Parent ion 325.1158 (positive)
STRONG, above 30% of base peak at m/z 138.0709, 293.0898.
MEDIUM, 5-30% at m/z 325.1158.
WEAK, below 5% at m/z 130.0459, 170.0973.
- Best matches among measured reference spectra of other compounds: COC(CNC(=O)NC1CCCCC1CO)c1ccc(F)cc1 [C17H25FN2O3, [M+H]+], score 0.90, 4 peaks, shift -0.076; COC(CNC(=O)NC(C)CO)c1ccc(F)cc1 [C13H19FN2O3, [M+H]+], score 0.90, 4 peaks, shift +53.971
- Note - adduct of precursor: [M+H]+
- Give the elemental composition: C16H15F3N2O2
- What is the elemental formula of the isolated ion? C16H16F3N2O2+
- Can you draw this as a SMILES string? c1(F)cccc(F)c1NC(=O)NCC(OC)c1cccc(F)c1
- Which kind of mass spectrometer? Orbitrap ID-X
- Collision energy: 15% (normalized)
